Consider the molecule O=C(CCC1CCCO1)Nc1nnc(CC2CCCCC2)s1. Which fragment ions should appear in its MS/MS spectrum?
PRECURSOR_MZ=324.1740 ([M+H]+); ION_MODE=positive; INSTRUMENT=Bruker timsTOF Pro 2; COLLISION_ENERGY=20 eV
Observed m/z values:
85.028 (40) (C4H5O2+); 127.076 (590) (C7H11O2+); 198.107 (722) (C9H16N3S+);
200.104 (42); 324.174 (999) (C16H26N3O2S+)
